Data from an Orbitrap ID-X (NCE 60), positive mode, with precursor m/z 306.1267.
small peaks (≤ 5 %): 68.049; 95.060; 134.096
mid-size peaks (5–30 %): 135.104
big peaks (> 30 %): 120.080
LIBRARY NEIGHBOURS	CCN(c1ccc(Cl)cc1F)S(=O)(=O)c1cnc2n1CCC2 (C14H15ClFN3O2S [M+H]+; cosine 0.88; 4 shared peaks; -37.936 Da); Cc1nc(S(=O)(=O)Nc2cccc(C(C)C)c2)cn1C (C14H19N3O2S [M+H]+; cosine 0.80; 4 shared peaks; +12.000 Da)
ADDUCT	[M+H]+
CANDIDATE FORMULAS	C15H19N3O2S (-1.2 ppm), C9H18F3N3O5 (-1.4 ppm), C7H21ClFN7OS (-2.2 ppm), C9H22Cl2FN5O (+2.9 ppm), C8H16FN9OS (+3.8 ppm); 22 CHNOPSFCl formulas within 5 ppm
FORMULA	C15H19N3O2S
PRECURSOR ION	C15H20N3O2S+
SMILES	CCc1cccc(C)c1NS(=O)(=O)c1cnc2n1CCC2
